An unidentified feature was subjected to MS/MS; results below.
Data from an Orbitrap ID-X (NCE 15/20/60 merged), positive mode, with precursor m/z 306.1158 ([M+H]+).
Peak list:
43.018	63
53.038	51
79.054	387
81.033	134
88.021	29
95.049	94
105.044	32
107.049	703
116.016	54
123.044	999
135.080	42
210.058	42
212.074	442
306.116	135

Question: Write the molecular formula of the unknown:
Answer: C16H19NO3S
Question: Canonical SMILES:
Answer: Cc1cc(C(=O)N2CCSC(c3ccco3)CC2)c(C)o1
